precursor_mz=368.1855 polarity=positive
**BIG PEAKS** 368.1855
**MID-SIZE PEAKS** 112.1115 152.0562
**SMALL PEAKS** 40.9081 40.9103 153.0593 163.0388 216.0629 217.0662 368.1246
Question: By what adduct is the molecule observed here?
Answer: [M+H]+
Question: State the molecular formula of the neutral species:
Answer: C22H25NO4
Question: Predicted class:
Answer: Benzene and substituted derivatives / Benzophenones
Question: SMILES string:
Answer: COC(=O)c1ccccc1C(=O)c1ccc(OCCN2CCCCC2)cc1
Question: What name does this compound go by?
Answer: Pitofenone
Question: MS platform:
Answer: Orbitrap ID-X
Question: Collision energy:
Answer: NCE 20
